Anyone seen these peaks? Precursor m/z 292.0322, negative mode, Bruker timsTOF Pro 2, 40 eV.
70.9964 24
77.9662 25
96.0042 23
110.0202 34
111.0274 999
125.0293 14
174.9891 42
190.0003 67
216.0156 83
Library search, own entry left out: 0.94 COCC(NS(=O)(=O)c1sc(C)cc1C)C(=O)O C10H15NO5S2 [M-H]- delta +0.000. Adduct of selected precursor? [M-H]-. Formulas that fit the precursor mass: C10H15NO5S2 (+1.1 ppm), C7H16FNO6S2 (-2.8 ppm), C11H8FN5O2S (+4.1 ppm); 57 CHNOPSFCl formulas within 10 ppm. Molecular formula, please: C10H15NO5S2. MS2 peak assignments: 216.0156 C8H10NO2S2-, 190.0003 C6H8NO2S2-, 174.9891 C6H7O2S2-, 111.0274 C6H7S-, 110.0202 C6H6S-. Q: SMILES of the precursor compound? COCC(NS(=O)(=O)c1cc(C)c(C)s1)C(=O)O.
